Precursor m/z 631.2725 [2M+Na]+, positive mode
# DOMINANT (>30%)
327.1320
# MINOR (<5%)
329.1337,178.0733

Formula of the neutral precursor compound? C16H20N2O4. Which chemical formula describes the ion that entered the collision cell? C32H40N4NaO8+. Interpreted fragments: 327.1320 C16H20N2NaO4+. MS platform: Bruker timsTOF Pro 2. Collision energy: 60 eV. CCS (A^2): 225.3.
